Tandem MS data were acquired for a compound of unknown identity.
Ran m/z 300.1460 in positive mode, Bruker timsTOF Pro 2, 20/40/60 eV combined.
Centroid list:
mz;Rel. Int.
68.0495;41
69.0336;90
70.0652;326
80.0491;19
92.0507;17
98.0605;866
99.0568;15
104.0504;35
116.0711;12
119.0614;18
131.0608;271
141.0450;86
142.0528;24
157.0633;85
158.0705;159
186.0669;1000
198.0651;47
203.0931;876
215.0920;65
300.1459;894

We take [M+H]+, so the intact neutral weighs 300.1460 - 1.0073 = 299.1387 Da.
The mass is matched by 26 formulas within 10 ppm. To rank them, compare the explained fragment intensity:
C15H17N5O2 +1.7 ppm, 89%
C7H19ClFN9O +0.7 ppm, 88%
C10H18ClN9 +4.5 ppm, 62%
Candidate C15H17N5O2 preferred (+1.7 ppm, RDBE 10); candidates such as C7H19ClFN9O achieve the same coverage only with more heteroatom kinds.
Key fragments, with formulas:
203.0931 C10H11N4O+, loss of C5H7NO
186.0669 C10H8N3O+, loss of C5H10N2O
158.0705 C9H8N3+, loss of C6H10N2O2
131.0608 C8H7N2+, loss of C7H11N3O2
98.0605 C5H8NO+, loss of C10H10N4O
70.0652 C4H8N+, loss of C11H10N4O2; pyrrolinium (proline/pyrrolidine immonium)
69.0336 C4H5O+, loss of C11H13N5O
Annotation: NC(=O)c1ccn(-c2ccccc2NC(=O)C2CCNC2)n1, C15H17N5O2
